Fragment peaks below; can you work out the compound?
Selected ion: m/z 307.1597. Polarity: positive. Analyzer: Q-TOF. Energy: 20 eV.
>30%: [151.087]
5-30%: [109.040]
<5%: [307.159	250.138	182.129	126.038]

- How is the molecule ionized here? [M+H]+
- what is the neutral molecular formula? C15H22N4OS
- Give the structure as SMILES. CCc1cnc(CN(C)C(=O)c2cn(C(C)C)nc2C)s1
